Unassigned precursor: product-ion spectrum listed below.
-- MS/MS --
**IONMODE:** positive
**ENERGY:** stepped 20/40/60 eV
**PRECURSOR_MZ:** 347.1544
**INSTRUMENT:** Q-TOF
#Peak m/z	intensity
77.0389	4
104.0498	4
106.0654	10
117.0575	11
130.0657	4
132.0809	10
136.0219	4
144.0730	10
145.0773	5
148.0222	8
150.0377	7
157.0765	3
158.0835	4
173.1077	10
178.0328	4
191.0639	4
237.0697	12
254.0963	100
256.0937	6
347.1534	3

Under [M+H]+, neutral M equals 347.1544 - 1.0073 = 346.1471 Da.
formula_candidates=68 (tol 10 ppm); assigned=C17H22N4O2S; error=+2.2 ppm; rdbe=9
Fragment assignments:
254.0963 C11H16N3O2S+, loss of C6H7N
237.0697 C11H13N2O2S+, loss of C6H10N2
173.1077 C11H13N2+, loss of C6H10N2O2S
150.0377 C8H8NS+, loss of C9H15N3O2
148.0222 C8H6NS+, loss of C9H17N3O2
145.0773 C9H9N2+, loss of C8H14N2O2S
132.0809 C9H10N+, loss of C8H13N3O2S
117.0575 C8H7N+, loss of C9H16N3O2S
106.0654 C7H8N+, loss of C10H15N3O2S
Substructure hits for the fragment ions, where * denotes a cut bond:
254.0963 *CN1CCN(c2ccccc2S(N)(=O)=O)CC1
237.0697 *CN1CCN(c2ccccc2S(*)(=O)=O)CC1
173.1077 *CN1CCN(c2ccccc2*)CC1
106.0654 *CCc1ccncc1
Conclusion: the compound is NS(=O)(=O)c1ccccc1N1CCN(CCc2ccncc2)CC1, formula C17H22N4O2S.
